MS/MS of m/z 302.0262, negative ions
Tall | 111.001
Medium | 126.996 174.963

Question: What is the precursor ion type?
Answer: [M-H]-
Question: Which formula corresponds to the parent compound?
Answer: C12H14ClNO4S
Question: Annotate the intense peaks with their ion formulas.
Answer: 174.963 C6H4ClO2S-; 111.001 C6H4Cl-
Question: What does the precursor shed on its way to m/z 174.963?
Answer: C6H9NO2
Question: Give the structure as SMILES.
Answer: O=C(O)CN(CC1CC1)S(=O)(=O)c1ccc(Cl)cc1
Question: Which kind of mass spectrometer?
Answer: Bruker timsTOF Pro 2
Question: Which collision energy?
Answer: 60 eV
Question: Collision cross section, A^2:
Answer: 165.9
